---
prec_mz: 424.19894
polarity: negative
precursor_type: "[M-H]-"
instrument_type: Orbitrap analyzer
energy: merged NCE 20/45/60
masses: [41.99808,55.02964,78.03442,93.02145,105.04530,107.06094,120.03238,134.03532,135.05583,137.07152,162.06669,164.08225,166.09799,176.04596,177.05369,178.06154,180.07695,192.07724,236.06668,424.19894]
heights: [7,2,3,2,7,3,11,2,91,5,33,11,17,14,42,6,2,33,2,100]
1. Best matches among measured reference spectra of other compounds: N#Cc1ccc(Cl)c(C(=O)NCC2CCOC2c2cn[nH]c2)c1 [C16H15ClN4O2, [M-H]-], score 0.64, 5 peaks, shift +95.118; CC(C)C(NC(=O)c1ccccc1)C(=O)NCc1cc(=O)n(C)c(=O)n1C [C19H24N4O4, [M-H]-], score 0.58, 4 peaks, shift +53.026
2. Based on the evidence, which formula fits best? C22H27N5O4
3. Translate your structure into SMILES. Cn1c(=O)c2cc(C(=O)Nc3ccc(CCN4CCOCC4)cc3)n(C)c2n(C)c1=O
